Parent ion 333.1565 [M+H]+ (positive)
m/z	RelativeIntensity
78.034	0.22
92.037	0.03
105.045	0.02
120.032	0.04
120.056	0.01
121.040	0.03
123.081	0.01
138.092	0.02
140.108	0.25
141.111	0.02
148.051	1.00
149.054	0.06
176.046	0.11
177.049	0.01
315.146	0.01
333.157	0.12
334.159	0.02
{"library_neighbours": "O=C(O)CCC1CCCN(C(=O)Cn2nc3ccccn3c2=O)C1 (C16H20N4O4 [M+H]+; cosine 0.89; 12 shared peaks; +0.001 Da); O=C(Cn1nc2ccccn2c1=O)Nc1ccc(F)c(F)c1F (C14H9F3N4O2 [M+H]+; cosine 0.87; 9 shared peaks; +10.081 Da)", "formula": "C16H20N4O4", "fragments": "176.046 C8H6N3O2+; 148.051 C7H6N3O+; 140.108 C8H14NO+; 78.034 C5H4N+", "smiles": "O=C(O)CCC1CCCCN1C(=O)Cn1nc2ccccn2c1=O", "instrument": "Bruker timsTOF Pro 2", "collision_energy": "20/40/60 eV combined", "ccs": "173.6"}
